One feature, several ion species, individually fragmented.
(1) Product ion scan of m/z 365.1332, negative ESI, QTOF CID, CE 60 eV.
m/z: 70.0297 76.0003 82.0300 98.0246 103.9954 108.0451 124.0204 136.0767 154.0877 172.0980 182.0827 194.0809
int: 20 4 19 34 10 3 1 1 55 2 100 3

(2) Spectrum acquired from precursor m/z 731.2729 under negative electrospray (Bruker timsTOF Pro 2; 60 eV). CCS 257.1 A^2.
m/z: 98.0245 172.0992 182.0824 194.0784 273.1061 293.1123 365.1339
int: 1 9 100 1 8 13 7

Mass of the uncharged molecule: 366.1405 from 365.1332 as [M-H]-, 366.1401 from 731.2729 as [2M-H]-.
1. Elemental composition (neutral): C15H21F3N2O5
2. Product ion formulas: from the [2M-H]- precursor, 293.1123 C12H16F3N2O3-, 273.1061 C12H15F2N2O3-, 182.0824 C9H12NO3-, 172.0992 C8H14NO3-
3. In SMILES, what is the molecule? O=C(O)CCN(CC1CCCO1)C(=O)C1CC(=O)N(CC(F)(F)F)C1
